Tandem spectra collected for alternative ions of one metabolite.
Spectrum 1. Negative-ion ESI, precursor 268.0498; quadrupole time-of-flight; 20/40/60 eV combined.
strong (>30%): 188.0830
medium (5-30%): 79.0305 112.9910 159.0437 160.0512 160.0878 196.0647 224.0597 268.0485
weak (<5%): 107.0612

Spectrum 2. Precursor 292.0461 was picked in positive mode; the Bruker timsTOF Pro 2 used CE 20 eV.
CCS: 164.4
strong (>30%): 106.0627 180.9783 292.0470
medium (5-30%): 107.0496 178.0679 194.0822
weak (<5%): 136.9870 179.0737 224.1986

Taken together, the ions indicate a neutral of 269.0571 from 268.0498 as [M-H]-; 269.0569 from 292.0461 as [M+Na]+.
formula: C11H12ClN3O3
fragments: from the [M-H]- precursor, 224.0597 C10H11ClN3O-; 196.0647 C9H11ClN3-; 188.0830 C10H10N3O-; 160.0512 C8H6N3O-; 112.9910 C4H2ClN2-
smiles: C1CCCC1(NC(=O)c1ncncc1Cl)C(=O)O
name: 1-(5-chloropyrimidine-4-amido)cyclopentane-1-carboxylic acid
